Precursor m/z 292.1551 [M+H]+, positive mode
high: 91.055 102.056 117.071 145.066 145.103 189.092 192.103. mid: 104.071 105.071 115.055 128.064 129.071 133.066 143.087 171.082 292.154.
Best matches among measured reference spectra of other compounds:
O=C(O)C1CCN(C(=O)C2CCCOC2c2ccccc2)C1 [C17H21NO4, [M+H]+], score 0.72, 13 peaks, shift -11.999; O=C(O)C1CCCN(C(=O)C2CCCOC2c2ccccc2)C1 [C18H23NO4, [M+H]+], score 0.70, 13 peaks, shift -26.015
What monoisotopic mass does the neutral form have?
291.1471
Which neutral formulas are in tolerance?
C16H21NO4 (+2.6 ppm), C14H18FN5O (-5.9 ppm), C10H22N5O3P (+6.2 ppm), C9H18FN7O3 (+7.9 ppm), C13H25NO4S (-8.9 ppm); 18 CHNOPSFCl formulas within 10 ppm
Q: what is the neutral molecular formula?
C16H21NO4
Which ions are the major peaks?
145.103 C11H13+, 145.066 C10H9O+, 117.071 C9H9+
Precursor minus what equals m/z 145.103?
C5H9NO4
Class-specific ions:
91.055 = benzyl/tropylium
Substructures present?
carboxylic acid, amide, benzene ring
Known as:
2-[N-ethyl-1-(2-phenyloxan-3-yl)formamido]acetic acid
Structure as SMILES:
CCN(CC(=O)O)C(=O)C1CCCOC1c1ccccc1
Instrument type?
Bruker timsTOF Pro 2
Collision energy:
stepped 20/40/60 eV
